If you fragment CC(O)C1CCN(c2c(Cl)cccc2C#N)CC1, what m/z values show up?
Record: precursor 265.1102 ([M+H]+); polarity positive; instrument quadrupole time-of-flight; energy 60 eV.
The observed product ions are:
[100.019,59] C7H2N+,[102.035,28] C7H4N+,[127.030,52] C8H3N2+,[135.997,38] C7H3ClN+,[155.036,25],[155.061,23] C10H7N2+,[163.008,49] C8H4ClN2+,[165.022,19] C8H6ClN2+,[167.075,36] C12H9N+,[180.082,100],[195.106,32] C14H13N+,[214.043,25] C13H9ClN+
